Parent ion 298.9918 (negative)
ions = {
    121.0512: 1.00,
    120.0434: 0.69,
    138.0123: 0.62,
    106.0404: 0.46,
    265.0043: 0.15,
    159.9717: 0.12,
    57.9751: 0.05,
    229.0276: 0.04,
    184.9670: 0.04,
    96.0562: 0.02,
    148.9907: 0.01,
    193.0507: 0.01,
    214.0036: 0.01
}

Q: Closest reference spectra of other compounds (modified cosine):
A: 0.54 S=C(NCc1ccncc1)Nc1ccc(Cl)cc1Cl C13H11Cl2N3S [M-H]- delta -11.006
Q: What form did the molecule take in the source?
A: [M-H]-
Q: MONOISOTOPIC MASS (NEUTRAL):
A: 300.0003
Q: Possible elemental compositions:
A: C15H6FO4P (+1.0 ppm), C11H10Cl2N4S (-4.2 ppm), C14H5FN2O3S (-4.7 ppm); 39 CHNOPSFCl formulas within 5 ppm
Q: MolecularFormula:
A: C11H10Cl2N4S
Q: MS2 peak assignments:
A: 121.0512 C5H5N4-; 120.0434 C5H4N4-; 106.0404 C5H4N3-
Q: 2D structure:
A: Cc1cc2n(n1)SC(Nc1cc(Cl)ccc1Cl)N2
Q: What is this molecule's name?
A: N-(2,5-dichlorophenyl)-6-methyl-1,2-dihydropyrazolo[1,5-b][1,2,4]thiadiazol-2-amine
Q: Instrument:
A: Orbitrap ID-X
Q: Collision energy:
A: NCE 60%
